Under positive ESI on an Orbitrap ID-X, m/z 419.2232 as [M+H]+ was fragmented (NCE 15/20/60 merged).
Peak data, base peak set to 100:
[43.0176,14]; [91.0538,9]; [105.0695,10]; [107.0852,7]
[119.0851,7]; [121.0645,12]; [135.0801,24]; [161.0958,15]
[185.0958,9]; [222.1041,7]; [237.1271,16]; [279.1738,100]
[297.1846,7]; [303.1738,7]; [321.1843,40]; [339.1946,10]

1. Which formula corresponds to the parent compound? C24H31FO5
2. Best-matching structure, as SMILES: CC(=O)OC1(C(C)=O)CCC2C3CC(C)C4=CC(=O)C=CC4(C)C3(F)C(O)CC21C
3. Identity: Fluorometholone acetate
